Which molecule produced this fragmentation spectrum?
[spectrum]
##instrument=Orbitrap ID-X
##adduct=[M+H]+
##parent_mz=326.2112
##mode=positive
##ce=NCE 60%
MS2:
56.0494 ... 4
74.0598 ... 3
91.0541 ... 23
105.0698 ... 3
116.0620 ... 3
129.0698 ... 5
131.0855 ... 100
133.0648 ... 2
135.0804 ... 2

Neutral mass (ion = [M+H]+): 326.2112 - 1.0073 = 325.2039 Da.
Filtering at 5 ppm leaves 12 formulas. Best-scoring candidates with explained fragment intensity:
C21H27NO2 -0.8 ppm, 100%
C16H28ClN5 +1.8 ppm, 92%
C14H27N7S -2.9 ppm, 96%
C14H24FN7O +4.0 ppm, 100%
C18H28FNO3 -4.3 ppm, 97%
Fragment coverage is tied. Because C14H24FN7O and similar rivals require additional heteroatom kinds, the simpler C21H27NO2 is chosen (-0.8 ppm; RDBE 9).
Proposed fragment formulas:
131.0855 C10H11+, loss of C11H17NO2
129.0698 C10H9+, loss of C11H19NO2
105.0698 C8H9+, loss of C13H19NO2
91.0541 C7H7+, loss of C14H21NO2; benzyl/tropylium
56.0494 C3H6N+, loss of C18H22O2
The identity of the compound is c1cccc2c1CCCC2NCC(O)COc1ccccc1CC, formula C21H27NO2.
